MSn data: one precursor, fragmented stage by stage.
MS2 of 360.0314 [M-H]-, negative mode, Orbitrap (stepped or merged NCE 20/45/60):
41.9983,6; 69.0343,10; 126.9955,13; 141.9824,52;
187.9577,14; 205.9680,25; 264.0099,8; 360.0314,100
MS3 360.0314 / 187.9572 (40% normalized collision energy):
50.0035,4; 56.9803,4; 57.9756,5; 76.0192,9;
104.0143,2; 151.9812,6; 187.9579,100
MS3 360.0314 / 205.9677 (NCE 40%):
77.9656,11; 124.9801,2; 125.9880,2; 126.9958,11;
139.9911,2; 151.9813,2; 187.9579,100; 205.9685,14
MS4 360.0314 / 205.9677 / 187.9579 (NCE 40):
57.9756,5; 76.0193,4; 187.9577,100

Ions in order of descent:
C14H15ClNO6S-, minus C8H12O4 gives C6H3ClNO2S-
C14H15ClNO6S-, minus C8H10O3 gives C6H5ClNO3S-, minus H2O gives C6H3ClNO2S-
Formula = C14H16ClNO6S
Smiles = COCCOc1ccc(Cl)cc1S(=O)(=O)NC(=O)C1=COCC1
